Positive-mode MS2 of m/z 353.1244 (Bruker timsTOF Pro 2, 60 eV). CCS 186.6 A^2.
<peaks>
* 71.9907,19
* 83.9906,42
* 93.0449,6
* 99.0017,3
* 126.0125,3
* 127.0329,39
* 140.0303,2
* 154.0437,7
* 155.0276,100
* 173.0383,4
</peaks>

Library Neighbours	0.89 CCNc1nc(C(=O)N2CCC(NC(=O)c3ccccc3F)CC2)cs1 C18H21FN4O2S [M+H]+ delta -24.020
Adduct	[M+H]+
Formula	C16H18F2N4OS
Precursor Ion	C16H19F2N4OS+
Fragments	155.0276 C6H7N2OS+; 154.0437 C6H8N3S+; 127.0329 C5H7N2S+; 93.0449 C5H5N2+; 83.9906 C3H2NS+
Groups	amide, aniline nitrogen, benzene ring, piperazine, thiazole, aryl fluoride
Smiles	CCNc1nc(C(=O)N2CCN(c3cc(F)ccc3F)CC2)cs1
